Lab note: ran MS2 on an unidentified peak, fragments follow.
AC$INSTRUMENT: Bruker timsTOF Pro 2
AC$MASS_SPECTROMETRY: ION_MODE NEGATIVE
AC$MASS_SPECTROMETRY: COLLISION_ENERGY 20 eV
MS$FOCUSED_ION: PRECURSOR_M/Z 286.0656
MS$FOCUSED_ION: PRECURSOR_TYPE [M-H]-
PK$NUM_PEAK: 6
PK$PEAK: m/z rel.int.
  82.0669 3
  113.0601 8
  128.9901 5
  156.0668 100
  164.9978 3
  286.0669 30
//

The [M-H]- assignment implies a neutral mass of 286.0656 + 1.0073 = 287.0729 Da.
Of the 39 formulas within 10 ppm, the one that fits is C13H15ClFNO3 (+1.5 ppm, RDBE 6).
Annotated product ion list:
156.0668 C7H10NO3-, loss of C6H4ClF
128.9901 C6H3ClF-, loss of C7H11NO3
113.0601 C6H9O2-, loss of C7H5ClFNO
82.0669 C5H8N-, loss of C8H6ClFO3
Fragmentation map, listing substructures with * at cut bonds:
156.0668 *C(=O)NC(CC(C)C)C(=O)O
128.9901 *c1c(F)cccc1Cl
113.0601 *C(CC(C)C)C(=O)O
82.0669 *NC(*)CC(C)C
The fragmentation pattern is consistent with C(=O)(NC(CC(C)C)C(=O)O)c1c(F)cccc1Cl, formula C13H15ClFNO3.
